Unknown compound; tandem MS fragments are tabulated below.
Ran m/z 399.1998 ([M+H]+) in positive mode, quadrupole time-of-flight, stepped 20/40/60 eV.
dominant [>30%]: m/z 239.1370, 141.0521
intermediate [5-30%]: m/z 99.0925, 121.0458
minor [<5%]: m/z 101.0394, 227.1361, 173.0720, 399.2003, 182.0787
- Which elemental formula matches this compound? C22H24F2N4O
- Top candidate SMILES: CC(c1ccc(F)cc1F)N1CCN(CCc2nc3ccccc3c(=O)[nH]2)CC1
- What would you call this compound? 2-(2-{4-[1-(2,4-difluorophenyl)ethyl]piperazin-1-yl}ethyl)-3,4-dihydroquinazolin-4-one
